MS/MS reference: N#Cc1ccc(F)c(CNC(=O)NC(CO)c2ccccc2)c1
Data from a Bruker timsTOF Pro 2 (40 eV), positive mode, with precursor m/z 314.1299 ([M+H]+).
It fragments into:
strong (>30%): 103.0549 134.0408 [C8H5FN+]
medium (5-30%): 77.0396 79.0550 91.0555 120.0818 121.0654 194.0731 [C9H9FN3O+]
Collision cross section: 171.3
